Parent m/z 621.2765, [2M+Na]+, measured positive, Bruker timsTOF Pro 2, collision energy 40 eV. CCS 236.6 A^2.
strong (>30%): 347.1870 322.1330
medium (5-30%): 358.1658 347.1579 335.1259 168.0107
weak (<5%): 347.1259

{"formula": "C17H18FN3O", "fragments": "322.1330 C17H18FN3NaO+"}
